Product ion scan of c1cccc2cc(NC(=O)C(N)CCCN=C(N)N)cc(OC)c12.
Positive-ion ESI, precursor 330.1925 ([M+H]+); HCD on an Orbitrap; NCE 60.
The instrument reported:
{"mass_to_charge": [60.055,70.065,112.087,143.073,174.092,212.071],
 "rel": [69,999,73,22,84,23]}
